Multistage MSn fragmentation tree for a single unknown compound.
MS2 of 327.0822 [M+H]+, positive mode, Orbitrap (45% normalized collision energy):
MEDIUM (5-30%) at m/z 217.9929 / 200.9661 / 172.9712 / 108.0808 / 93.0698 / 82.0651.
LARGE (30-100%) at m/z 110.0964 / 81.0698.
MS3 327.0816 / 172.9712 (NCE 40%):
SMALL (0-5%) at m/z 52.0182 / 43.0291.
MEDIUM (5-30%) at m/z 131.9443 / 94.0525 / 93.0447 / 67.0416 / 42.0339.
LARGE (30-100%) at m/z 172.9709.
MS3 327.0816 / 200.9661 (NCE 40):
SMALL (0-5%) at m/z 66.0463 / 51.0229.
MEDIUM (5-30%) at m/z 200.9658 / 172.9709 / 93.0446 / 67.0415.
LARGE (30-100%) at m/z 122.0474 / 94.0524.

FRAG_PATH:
C13H20BrN4O+, minus C8H14N2O gives C5H6BrN2+
C13H20BrN4O+, minus C7H14N2 gives C6H6BrN2O+
{"formula": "C13H19BrN4O", "smiles": "Cn1ncc(Br)c1CC(=O)NC12CCCC1NCC2"}
